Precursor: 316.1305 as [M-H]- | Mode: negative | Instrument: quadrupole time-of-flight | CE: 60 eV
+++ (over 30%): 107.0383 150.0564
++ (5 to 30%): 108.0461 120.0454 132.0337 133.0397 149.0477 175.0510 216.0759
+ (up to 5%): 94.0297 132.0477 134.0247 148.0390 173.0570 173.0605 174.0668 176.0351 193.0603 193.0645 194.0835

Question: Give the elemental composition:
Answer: C16H19N3O4
Question: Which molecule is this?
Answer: N-(4-hydroxy-3-{4-oxo-3,9-diazabicyclo[4.2.1]nonane-9-carbonyl}phenyl)acetamide
Question: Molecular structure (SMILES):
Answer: N1CC2CCC(CC1=O)N2C(=O)c1cc(NC(C)=O)ccc1O
